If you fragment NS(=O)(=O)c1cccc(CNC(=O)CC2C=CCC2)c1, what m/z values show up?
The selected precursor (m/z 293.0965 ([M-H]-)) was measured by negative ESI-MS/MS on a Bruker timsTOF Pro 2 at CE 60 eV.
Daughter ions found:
|| m/z || Relative intensity || Annotation ||
|| 183.0229 || 32 || C7H7N2O2S- ||
|| 169.0195 || 16 || C7H7NO2S- ||
|| 156.0190 || 3 ||  ||
|| 156.0122 || 9 || C6H6NO2S- ||
|| 154.0089 || 2 || C7H6O2S- ||
|| 147.0553 || 2 ||  ||
|| 146.0602 || 15 || C9H8NO- ||
|| 131.0360 || 4 || C8H5NO- ||
|| 124.0749 || 3 || C7H10NO- ||
|| 121.0751 || 8 ||  ||
|| 120.0439 || 6 ||  ||
|| 119.0615 || 29 ||  ||
|| 117.0458 || 4 ||  ||
|| 105.0577 || 9 ||  ||
|| 104.0502 || 16 || C7H6N- ||
|| 92.0500 || 28 || C6H6N- ||
|| 79.9811 || 100 || H2NO2S- ||
|| 78.9727 || 39 || HNO2S- ||
|| 77.9656 || 11 || NO2S- ||
|| 63.9626 || 8 || O2S- ||
